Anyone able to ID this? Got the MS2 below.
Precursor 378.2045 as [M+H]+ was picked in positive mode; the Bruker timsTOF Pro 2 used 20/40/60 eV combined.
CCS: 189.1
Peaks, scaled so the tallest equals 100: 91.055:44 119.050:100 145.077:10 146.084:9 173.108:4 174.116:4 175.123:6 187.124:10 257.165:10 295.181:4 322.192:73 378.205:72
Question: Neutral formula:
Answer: C20H23N7O
Question: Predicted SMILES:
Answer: Cc1ccccc1C(=O)NCC12CCCC1CN(c1ccc3nnnn3n1)C2
